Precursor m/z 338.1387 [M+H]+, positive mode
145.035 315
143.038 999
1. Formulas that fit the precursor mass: C15H20ClN5O2 (+2.6 ppm), C15H28ClNOS2 (+4.0 ppm), C13H24NO7P (+7.1 ppm), C18H18F3NO2 (+7.3 ppm), C16H23N3OS2 (+9.4 ppm); 57 CHNOPSFCl formulas within 10 ppm
2. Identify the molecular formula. C15H20ClN5O2
3. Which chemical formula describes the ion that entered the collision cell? C15H21ClN5O2+
4. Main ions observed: 143.038 C6H8ClN2+
5. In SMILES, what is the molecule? Cc1nnc(C23COCC2CN(Cc2nn(C)c(C)c2Cl)C3)o1
6. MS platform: Bruker timsTOF Pro 2
7. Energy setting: 40 eV
8. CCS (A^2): 178.3
